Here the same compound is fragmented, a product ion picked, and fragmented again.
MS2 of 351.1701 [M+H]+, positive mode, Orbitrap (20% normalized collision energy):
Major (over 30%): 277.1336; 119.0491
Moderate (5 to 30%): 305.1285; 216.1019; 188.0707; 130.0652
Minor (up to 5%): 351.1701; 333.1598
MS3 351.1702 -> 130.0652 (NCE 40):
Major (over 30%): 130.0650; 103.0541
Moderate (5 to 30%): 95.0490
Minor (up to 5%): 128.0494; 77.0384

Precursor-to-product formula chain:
C21H23N2O3+ -(C12H15NO3)-> C9H8N+
Question: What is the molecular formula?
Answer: C21H22N2O3
Question: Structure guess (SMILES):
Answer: O=C(NC(Cc1c[nH]c2ccccc12)C(=O)OCC)c1ccc(C)cc1
